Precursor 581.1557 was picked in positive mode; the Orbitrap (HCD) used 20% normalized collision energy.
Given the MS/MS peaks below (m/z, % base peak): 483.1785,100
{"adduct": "[M+H]+", "formula": "C23H26FN6O9P", "name": "Fostamatinib", "smiles": "COc1cc(Nc2ncc(F)c(Nc3ccc4c(n3)N(COP(=O)(O)O)C(=O)C(C)(C)O4)n2)cc(OC)c1OC"}
